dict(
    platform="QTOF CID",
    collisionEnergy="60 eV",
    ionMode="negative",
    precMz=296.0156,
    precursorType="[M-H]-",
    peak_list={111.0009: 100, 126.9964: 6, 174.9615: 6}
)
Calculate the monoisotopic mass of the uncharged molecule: 297.0226. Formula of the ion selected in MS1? C13H11ClNO3S-. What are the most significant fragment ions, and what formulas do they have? 174.9615 C6H4ClO2S-, 111.0009 C6H4Cl-. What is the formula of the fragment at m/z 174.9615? C6H4ClO2S-. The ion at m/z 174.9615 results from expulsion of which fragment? C7H7NO. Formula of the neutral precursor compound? C13H12ClNO3S. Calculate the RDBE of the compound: 8. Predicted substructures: methoxy, aniline nitrogen, sulfonamide, benzene ring, aryl chloride. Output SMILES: COc1ccc(NS(=O)(=O)c2ccc(Cl)cc2)cc1.
